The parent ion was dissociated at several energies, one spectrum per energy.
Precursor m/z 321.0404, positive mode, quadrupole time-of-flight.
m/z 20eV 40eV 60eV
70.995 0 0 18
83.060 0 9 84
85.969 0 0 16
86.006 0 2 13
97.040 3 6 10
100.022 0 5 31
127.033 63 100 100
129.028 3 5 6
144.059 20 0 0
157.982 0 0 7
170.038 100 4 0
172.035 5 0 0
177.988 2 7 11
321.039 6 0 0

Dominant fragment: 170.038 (C6H8N3OS+) at low energy, 127.033 (C5H7N2S+) at high energy.
1. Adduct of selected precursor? [M+H]+
2. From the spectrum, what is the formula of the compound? C9H10F2N6OS2
3. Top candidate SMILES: CNc1nc(CNC(=O)Nc2nnc(C(F)F)s2)cs1
